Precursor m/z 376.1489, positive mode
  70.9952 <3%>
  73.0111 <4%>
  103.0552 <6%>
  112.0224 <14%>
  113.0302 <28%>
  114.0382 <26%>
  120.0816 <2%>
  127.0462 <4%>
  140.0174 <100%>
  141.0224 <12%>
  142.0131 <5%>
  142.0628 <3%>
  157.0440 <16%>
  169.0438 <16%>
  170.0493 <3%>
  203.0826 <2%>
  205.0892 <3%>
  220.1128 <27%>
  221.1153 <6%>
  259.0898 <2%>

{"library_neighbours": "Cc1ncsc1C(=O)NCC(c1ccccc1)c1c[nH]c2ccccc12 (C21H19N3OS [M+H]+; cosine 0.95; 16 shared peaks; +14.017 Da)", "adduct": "[M+H]+", "neutral_mass": "375.1405", "candidate_formulas": "C9H20F3N9O2S (+0.9 ppm), C22H21N3OS (+2.9 ppm), C16H24Cl2FN5 (+6.2 ppm), C12H27Cl2N5O4 (-6.4 ppm), C15H23F5NO2P (+7.9 ppm); 96 CHNOPSFCl formulas within 10 ppm", "formula": "C22H21N3OS", "fragments": "220.1128 C16H14N+; 169.0438 C7H9N2OS+; 157.0440 C6H9N2OS+; 140.0174 C6H6NOS+; 114.0382 C5H8NS+; 113.0302 C5H7NS+; 112.0224 C5H6NS+; 103.0552 C8H7+", "smiles": "Cc1nc(C)c(C(=O)NCC(c2ccccc2)c2c[nH]c3ccccc23)s1", "instrument": "Bruker timsTOF Pro 2", "collision_energy": "40 eV", "ccs": "192.2"}
